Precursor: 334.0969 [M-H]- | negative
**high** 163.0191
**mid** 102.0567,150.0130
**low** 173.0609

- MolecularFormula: C16H18ClN3O3
- Formula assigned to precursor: C16H17ClN3O3-
- IHD? 9
- Proposed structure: O=C(O)C(C)CNC(=O)N1CCn2c(cc3ccc(Cl)cc32)C1
- Identify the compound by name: 3-({7-chloro-1H,2H,3H,4H-pyrazino[1,2-a]indole-2-carbonyl}amino)-2-methylpropanoic acid
- Instrument: Bruker timsTOF Pro 2
- Which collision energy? 60 eV
- CCS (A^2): 185.1
